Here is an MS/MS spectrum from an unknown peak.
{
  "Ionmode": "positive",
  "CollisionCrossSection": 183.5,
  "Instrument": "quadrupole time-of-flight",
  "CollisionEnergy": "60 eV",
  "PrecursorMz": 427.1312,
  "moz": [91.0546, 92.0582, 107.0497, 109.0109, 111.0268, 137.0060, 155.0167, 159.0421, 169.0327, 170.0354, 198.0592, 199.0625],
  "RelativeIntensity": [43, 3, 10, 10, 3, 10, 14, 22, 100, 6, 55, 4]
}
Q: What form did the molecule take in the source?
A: [M+H]+
Q: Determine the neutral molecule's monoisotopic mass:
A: 426.1225
Q: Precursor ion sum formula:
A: C20H22F3N2O3S+
Q: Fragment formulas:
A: 159.0421 C8H6F3+; 137.0060 C7H5OS+; 111.0268 C6H7S+; 109.0109 C6H5S+; 91.0546 C7H7+
Q: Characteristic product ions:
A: 91.0546 = benzyl/tropylium
Q: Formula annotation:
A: C20H21F3N2O3S
Q: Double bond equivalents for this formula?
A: 10
Q: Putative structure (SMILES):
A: c1cc(CC(C)NC(=O)N2CCS(=O)(=O)c3ccccc3C2)ccc1C(F)(F)F
